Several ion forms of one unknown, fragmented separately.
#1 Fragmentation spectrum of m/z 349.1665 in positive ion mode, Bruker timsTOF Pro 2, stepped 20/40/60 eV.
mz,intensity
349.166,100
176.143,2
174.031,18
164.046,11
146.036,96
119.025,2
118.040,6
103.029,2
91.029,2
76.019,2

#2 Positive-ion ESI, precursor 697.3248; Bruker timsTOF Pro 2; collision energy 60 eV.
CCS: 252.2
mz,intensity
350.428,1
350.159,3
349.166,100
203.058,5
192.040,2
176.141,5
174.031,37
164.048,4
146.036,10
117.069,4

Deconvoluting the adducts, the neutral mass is 348.1592 from 349.1665 as [M+H]+; 348.1588 from 697.3248 as [2M+H]+.
Elemental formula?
C20H20N4O2
Main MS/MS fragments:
from the [2M+H]+ precursor, 349.166 C20H21N4O2+, 203.058 C9H7N4O2+, 174.031 C8H4N3O2+, 146.036 C7H4N3O+, 117.069 C9H9+
Canonical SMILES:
c1ccccc1CC1CCN(C(=O)c2cc3c(=O)[nH]cnc3cn2)CC1
